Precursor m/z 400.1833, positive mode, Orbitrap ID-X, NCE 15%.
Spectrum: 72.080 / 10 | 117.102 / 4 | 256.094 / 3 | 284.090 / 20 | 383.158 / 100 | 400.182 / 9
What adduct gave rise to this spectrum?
[M+H]+
Neutral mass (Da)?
399.1770
Which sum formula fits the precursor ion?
C19H25F3N3O3+
Can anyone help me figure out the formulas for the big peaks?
383.158 C19H22F3N2O3+; 284.090 C14H13F3NO2+; 72.080 C4H10N+
The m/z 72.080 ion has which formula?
C4H10N+
Which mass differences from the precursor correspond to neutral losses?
H3N (ammonia) to 383.158
Candidate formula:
C19H24F3N3O3
In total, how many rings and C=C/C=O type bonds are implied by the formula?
8
Substructures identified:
amide, benzene ring, piperidine, trifluoromethyl
Give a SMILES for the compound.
CC(C)N(CC(N)=O)C(=O)C1CCN(C(=O)c2ccc(C(F)(F)F)cc2)CC1
